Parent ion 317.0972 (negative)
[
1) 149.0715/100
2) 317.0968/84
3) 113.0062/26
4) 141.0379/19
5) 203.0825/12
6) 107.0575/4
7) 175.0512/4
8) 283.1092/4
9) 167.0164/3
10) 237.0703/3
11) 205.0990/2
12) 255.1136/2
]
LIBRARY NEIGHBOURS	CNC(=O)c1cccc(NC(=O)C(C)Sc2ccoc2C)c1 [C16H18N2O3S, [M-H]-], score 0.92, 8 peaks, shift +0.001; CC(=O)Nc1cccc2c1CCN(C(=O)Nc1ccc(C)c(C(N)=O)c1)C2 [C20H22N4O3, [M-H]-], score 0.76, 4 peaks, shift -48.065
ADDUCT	[M-H]-
NEUTRAL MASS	318.1038
FORMULA	C16H18N2O3S
FRAGMENTS	203.0825 C11H11N2O2-; 175.0512 C9H7N2O2-; 149.0715 C8H9N2O-; 141.0379 C7H9OS-; 113.0062 C5H5OS-
SMILES	CC(=O)Nc1cccc(NC(=O)C(C)Sc2ccoc2C)c1
NAME	N-(3-acetamidophenyl)-2-[(2-methylfuran-3-yl)sulfanyl]propanamide
INSTRUMENT	Bruker timsTOF Pro 2
COLLISION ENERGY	20 eV
CCS	177.1
